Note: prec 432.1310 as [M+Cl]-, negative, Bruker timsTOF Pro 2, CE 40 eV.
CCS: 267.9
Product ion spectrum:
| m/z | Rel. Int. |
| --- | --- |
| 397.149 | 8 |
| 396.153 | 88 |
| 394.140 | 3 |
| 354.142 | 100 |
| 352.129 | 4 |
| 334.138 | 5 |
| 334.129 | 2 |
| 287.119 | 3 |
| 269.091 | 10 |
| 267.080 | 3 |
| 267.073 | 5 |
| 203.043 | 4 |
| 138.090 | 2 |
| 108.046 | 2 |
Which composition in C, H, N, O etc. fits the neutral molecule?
C19H22F3N3O3
Elucidated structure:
CC(=O)Nc1cc(C(=O)N2CCC(NC(=O)C3CC3)CC2)cc(C(F)(F)F)c1
